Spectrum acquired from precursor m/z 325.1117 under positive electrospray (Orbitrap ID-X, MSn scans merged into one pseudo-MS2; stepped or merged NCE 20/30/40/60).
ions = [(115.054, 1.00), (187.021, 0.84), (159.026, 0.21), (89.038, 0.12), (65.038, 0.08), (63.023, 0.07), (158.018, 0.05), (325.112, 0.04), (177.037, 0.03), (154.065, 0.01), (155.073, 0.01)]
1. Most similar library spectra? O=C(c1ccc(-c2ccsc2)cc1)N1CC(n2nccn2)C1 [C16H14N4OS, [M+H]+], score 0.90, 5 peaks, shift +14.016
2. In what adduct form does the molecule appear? [M+H]+
3. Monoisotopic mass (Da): 324.1045
4. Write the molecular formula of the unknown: C17H16N4OS
5. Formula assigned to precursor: C17H17N4OS+
6. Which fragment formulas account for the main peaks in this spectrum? 187.021 C11H7OS+, 159.026 C10H7S+, 158.018 C10H6S+, 89.038 C7H5+
7. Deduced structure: O=C(c1ccc(-c2ccsc2)cc1)N1CCC(n2ccnn2)C1
